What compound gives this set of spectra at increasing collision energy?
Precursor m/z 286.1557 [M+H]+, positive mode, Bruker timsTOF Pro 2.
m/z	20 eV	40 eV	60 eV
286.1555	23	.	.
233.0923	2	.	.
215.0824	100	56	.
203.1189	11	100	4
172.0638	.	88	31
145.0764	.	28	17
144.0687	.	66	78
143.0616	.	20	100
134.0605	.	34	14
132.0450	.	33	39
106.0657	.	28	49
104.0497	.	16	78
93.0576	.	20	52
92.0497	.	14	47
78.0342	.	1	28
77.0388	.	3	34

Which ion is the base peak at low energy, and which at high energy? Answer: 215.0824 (C12H11N2O2+) and 143.0616 (C9H7N2+), respectively.
fragments	215.0824 C12H11N2O2+, 203.1189 C12H15N2O+, 172.0638 C10H8N2O+, 145.0764 C9H9N2+, 144.0687 C9H8N2+, 143.0616 C9H7N2+, 134.0605 C8H8NO+, 132.0450 C8H6NO+
formula	C16H19N3O2
smiles	Cc1cc(CNc2cccc(C(=O)N3CCCC3)c2)no1
